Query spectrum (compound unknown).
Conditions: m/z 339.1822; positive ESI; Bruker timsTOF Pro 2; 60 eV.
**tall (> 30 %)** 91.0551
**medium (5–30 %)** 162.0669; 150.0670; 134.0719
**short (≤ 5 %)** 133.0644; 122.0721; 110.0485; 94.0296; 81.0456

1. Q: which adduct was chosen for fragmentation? [M+H]+
2. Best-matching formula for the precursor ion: C19H23N4O2+
3. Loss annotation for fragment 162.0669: C11H15NO
4. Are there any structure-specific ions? 91.0551 = benzyl/tropylium
5. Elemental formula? C19H22N4O2
6. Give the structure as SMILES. CCCC(C(=O)NCCc1nnc(-c2ccco2)[nH]1)c1ccccc1
7. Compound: N-{2-[5-(furan-2-yl)-4H-1,2,4-triazol-3-yl]ethyl}-2-phenylpentanamide
